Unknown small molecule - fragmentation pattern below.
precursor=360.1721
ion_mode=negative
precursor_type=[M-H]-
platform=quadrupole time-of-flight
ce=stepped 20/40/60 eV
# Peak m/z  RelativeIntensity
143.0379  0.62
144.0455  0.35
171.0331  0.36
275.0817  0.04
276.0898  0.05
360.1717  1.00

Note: [M-H]- assumed; M = 360.1721 + 1.0073 = 361.1794 Da.
Within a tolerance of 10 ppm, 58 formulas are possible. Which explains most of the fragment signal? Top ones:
C22H23N3O2 +1.0 ppm, 100%
C16H29Cl2N5 -1.7 ppm, 94%
C12H21F2N9O2 +2.1 ppm, 94%
C19H24FN3O3 -2.2 ppm, 94%
C20H28NO3P -3.6 ppm, 94%
Chosen: C22H23N3O2. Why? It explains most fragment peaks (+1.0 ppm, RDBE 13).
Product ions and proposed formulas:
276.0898 C17H12N2O2-, loss of C5H10N
275.0817 C17H11N2O2-, loss of C5H11N
171.0331 C10H5NO2-, loss of C12H17N2
144.0455 C9H6NO-, loss of C13H16N2O
143.0379 C9H5NO-, loss of C13H17N2O
Assign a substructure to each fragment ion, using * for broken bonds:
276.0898 *C(NC(=O)c1c[nH]c(=O)c2ccccc12)c1ccccc1
275.0817 *C(NC(=O)c1c[nH]c(=O)c2ccccc12)c1ccccc1
171.0331 *C(=O)c1c[nH]c(=O)c2ccccc12
144.0455 *c1c[nH]c(=O)c2ccccc12
Structure: O=C(NC(CN1CCCC1)c1ccccc1)c1c[nH]c(=O)c2ccccc12 (C22H23N3O2).
